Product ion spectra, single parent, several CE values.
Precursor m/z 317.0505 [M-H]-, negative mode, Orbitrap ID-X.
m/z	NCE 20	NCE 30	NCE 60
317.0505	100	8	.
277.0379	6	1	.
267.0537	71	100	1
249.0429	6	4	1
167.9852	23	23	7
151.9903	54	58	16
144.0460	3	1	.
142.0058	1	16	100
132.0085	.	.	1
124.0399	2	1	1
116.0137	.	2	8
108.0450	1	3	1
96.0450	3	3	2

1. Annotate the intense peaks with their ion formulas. 267.0537 C12H12ClN2O3-, 167.9852 C7H3ClNO2-, 151.9903 C7H3ClNO-
2. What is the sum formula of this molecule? C13H13ClF2N2O3
3. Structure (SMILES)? O=C1CCCC(C(=O)Nc2ccc(Cl)cc2OC(F)F)N1
